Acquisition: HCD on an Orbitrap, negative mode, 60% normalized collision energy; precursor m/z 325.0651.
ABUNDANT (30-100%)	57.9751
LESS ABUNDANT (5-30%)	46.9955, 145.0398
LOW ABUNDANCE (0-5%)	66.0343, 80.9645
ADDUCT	[M-H]-
NEUTRAL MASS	326.0725
FORMULA	C17H14N2O3S
SMILES	Cc1ccc(O)c(C(=O)CSc2nnc(-c3ccccc3)o2)c1
